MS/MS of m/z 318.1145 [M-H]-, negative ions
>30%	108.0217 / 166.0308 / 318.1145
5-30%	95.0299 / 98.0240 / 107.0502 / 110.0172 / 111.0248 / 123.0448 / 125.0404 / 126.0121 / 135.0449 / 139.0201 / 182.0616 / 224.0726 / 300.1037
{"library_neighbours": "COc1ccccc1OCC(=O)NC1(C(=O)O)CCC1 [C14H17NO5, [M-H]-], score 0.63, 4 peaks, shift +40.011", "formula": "C17H18FNO4", "smiles": "COc1ccc(C(=O)NCC2(O)CCCc3occc32)cc1F", "instrument": "Orbitrap ID-X, MSn scans merged into one pseudo-MS2", "collision_energy": "merged NCE 20/30/40/45/60"}
